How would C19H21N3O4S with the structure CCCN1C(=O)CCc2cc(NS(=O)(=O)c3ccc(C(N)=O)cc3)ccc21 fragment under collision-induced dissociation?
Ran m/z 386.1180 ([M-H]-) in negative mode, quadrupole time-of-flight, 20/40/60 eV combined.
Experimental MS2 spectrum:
386.119	100	C19H20N3O4S-
184.007	23	C7H6NO3S-
279.102	22
136.041	17
120.046	12	C7H6NO-
343.064	10	C16H13N3O4S-
322.158	8
315.069	4
